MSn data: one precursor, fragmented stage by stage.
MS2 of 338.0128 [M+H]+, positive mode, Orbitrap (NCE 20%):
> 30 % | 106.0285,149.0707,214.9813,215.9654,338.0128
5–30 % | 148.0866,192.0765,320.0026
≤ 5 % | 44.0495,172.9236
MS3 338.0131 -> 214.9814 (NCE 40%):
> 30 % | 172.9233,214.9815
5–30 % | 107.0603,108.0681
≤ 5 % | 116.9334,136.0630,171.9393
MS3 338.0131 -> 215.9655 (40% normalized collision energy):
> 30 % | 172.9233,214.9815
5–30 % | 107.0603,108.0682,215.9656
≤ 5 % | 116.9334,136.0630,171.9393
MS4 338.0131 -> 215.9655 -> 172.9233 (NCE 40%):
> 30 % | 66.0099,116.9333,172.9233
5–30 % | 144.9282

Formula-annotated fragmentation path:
C13H13BrN3O3+ -(C6H5NO2)-> C7H8BrN2O+
C13H13BrN3O3+ -(C6H6N2O)-> C7H7BrNO2+ -(C2H5N)-> C5H2BrO2+
Proposed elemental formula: C13H12BrN3O3. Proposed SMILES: c1cc(C(=O)NCCNC(=O)c2cccnc2)oc1Br.
